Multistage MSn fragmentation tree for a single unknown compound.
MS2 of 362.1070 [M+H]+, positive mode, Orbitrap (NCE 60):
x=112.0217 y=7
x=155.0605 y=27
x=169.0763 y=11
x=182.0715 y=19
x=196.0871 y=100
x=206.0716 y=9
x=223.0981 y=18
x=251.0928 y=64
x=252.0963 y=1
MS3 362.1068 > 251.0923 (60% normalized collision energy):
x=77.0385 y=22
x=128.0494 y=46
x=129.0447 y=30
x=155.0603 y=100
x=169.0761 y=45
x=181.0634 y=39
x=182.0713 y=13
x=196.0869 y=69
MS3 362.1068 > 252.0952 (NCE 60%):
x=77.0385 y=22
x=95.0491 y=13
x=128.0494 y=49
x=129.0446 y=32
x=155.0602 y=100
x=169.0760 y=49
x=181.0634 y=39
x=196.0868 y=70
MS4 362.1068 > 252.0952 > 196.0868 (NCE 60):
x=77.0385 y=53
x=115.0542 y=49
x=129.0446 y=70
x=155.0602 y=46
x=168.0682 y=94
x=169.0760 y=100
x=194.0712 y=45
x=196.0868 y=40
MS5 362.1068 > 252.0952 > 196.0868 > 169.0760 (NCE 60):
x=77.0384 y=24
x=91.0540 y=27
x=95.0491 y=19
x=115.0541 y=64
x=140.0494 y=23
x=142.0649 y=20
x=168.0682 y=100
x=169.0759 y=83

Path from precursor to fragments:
C19H16N5OS+ -(C5H5NS)-> C14H11N4O+
Anyone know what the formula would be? C19H15N5OS. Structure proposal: Cc1nn(-c2ccccc2)c2nc3c(cc12)C(=O)NC(c1cccs1)N3.
